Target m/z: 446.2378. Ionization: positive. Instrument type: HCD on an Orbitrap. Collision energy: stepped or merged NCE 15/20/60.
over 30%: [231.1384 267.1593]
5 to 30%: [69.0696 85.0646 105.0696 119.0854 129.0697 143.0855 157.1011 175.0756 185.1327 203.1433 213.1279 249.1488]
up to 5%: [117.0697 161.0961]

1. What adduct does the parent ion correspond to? [M+NH4]+
2. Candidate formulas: C15H25FN10O4 (-1.1 ppm), C21H32O9 (-1.5 ppm), C25H32O4S (+4.3 ppm); 66 CHNOPSFCl formulas within 5 ppm
3. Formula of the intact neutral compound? C21H32O9
4. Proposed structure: C=C1C(=O)OC2CC(C)=C(C(C)CCCOC3OC(CO)C(O)C(O)C3O)C(O)C12
